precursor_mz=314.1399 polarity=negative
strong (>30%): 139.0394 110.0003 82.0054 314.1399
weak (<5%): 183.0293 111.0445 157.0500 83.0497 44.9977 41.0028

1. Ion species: [M-H]-
2. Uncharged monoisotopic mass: 315.1471
3. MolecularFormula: C18H21NO4
4. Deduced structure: CCCCc1ccc(NC(=O)c2cc(=O)c(OCC)co2)cc1
5. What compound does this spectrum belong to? N-(4-butylphenyl)-5-ethoxy-4-oxo-4H-pyran-2-carboxamide
6. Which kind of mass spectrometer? Orbitrap ID-X
7. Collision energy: stepped or merged NCE 20/30/60
